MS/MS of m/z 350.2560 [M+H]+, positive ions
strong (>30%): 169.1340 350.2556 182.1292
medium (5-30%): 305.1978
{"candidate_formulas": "C16H36N3O3P (-2.0 ppm), C17H36ClN3O2 (-2.5 ppm), C18H31N5O2 (+2.7 ppm), C17H35NO6 (+6.5 ppm); 11 CHNOPSFCl formulas within 10 ppm", "formula": "C18H31N5O2", "neutral_losses": "C2H7N (dimethylamine or ethylamine) to 305.1978", "groups": "tertiary amine, urea, piperazine", "smiles": "Cc1cc(CN2CCN(C(=O)NCC3(N(C)C)CCCC3)CC2)no1", "instrument": "Bruker timsTOF Pro 2", "collision_energy": "20 eV", "ccs": "187.8"}
